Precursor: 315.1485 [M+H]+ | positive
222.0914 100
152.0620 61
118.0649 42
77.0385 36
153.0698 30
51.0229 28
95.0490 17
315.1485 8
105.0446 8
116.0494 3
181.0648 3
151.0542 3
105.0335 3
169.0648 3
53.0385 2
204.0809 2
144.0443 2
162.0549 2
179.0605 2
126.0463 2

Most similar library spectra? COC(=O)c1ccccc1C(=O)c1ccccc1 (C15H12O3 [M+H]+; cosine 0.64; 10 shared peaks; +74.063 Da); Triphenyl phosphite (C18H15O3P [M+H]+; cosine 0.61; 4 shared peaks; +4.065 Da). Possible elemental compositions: C13H28ClO4P (-0.5 ppm), C21H18N2O (-2.2 ppm), C14H15FN8 (+2.7 ppm), C15H23ClF4 (-3.9 ppm), C15H23ClN2O3 (+4.8 ppm); 19 CHNOPSFCl formulas within 5 ppm. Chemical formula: C21H18N2O. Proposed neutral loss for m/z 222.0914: C6H7N. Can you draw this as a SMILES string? C1(C)=Nc2ccccc2C(O)(c2ccccc2)N1c1ccccc1. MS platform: Orbitrap ID-X, MSn scans merged into one pseudo-MS2. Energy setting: merged NCE 20/30/40/60.
